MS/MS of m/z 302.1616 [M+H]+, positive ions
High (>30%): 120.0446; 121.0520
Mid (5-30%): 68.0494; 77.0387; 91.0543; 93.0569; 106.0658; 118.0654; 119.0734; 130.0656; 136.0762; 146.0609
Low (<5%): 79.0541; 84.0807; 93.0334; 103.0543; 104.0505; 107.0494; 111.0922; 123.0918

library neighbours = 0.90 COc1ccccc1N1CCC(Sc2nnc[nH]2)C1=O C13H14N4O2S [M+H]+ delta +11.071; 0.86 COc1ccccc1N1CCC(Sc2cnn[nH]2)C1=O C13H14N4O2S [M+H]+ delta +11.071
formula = C15H19N5O2
precursor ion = C15H20N5O2+
fragments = 130.0656 C9H8N+; 121.0520 C5H5N4+; 120.0446 C7H6NO+
smiles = COc1ccccc1N1CCC(n2cc(CCN)nn2)C1=O
instrument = Bruker timsTOF Pro 2
collision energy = 60 eV
ccs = 175.0
